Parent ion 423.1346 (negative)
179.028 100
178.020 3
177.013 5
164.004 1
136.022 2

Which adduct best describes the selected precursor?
[M+HCOO]-
Determine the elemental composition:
C17H22N4O4S
Give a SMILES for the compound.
Cc1sc2ncn(CCC(=O)N3CCC(O)(C(N)=O)CC3)c(=O)c2c1C
Instrument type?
Bruker timsTOF Pro 2
Collision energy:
60 eV
Collision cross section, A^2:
200.8
